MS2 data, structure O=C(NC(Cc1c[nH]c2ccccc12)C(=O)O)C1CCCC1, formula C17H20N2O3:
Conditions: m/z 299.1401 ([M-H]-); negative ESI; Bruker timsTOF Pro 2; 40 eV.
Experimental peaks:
<m_z>170.082 152.071 142.066 130.066 126.092 116.050 112.076 74.024</m_z>
<intensity>26 67 35 31 26 100 81 33</intensity>
Collision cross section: 174.7
